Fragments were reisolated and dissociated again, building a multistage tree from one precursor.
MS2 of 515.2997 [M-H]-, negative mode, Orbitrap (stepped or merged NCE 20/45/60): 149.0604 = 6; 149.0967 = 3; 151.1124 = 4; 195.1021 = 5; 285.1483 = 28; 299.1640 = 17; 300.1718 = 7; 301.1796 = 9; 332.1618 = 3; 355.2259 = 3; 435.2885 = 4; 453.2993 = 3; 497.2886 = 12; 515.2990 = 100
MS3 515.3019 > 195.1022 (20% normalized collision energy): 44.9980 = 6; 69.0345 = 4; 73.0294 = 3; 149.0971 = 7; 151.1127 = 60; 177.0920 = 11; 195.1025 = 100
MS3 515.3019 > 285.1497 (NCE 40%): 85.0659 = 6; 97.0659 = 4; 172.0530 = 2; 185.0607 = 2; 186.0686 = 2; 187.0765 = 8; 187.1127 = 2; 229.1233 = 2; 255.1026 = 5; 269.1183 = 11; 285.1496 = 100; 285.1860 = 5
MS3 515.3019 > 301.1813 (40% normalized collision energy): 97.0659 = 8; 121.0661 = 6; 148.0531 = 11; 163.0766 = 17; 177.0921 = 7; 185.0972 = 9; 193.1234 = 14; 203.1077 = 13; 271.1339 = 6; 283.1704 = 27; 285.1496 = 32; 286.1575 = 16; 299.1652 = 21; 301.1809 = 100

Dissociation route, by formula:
C30H43O7- -(C19H28O4)-> C11H15O3-
C30H43O7- -(C12H22O4)-> C18H21O3-
C30H43O7- -(C11H18O4)-> C19H25O3-
What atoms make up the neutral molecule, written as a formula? C30H44O7. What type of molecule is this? Lipids and lipid-like molecules > Prenol lipids > Triterpenoids. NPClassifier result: Terpenoids > Triterpenoids. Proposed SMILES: CC(CC(=O)CC(C)C1CC(O)C2(C)C3=C(C(=O)CC12C)C1(C)CCC(=O)C(C)(C)C1CC3O)C(=O)O. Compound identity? Ganoderic acid A.
